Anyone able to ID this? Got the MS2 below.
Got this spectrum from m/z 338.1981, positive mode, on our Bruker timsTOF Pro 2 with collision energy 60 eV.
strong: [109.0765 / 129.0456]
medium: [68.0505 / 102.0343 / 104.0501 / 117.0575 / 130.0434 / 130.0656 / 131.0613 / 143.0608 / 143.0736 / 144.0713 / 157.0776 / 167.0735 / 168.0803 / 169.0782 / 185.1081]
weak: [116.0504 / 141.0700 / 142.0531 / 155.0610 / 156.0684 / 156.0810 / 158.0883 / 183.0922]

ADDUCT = [M+H]+
FORMULA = C19H23N5O
GROUPS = amide, aniline nitrogen, nitrile, benzene ring, piperidine, pyrazole
SMILES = Cc1n[nH]c(C)c1CC(=O)NC1CCCN(c2ccccc2C#N)C1
